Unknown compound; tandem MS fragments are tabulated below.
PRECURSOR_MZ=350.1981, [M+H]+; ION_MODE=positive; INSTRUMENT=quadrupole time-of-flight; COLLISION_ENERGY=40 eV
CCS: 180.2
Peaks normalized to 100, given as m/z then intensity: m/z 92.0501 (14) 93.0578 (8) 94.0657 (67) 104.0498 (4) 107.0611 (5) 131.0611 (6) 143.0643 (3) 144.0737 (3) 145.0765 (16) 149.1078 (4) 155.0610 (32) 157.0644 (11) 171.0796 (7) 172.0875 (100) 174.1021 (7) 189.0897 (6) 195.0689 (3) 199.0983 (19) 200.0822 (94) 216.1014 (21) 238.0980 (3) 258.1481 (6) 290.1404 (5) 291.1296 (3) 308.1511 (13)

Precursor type [M+H]+; M(neutral) = 350.1981 - 1.0073 = 349.1908 Da.
Filtering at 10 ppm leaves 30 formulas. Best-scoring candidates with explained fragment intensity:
C20H23N5O +1.6 ppm, 98%
C17H24FN5O2 -1.7 ppm, 94%
C18H28N3O2P -3.1 ppm, 97%
C19H28ClN3O -3.6 ppm, 69%
C17H27N5OS -8.0 ppm, 94%
Of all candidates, C20H23N5O explains the product ions best (+1.6 ppm, RDBE 12).
Fragments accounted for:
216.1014 C11H12N4O+, loss of C9H12N
200.0822 C11H10N3O+, loss of C9H14N2
199.0983 C11H11N4+, loss of C9H13NO
172.0875 C10H10N3+, loss of C10H14N2O
155.0610 C10H7N2+, loss of C10H17N3O
145.0765 C9H9N2+, loss of C11H15N3O
94.0657 C6H8N+, loss of C14H16N4O
Answer: C20H23N5O, CC(C)N(Cc1cccnc1)C(=O)c1cccc(Nc2cnn(C)c2)c1
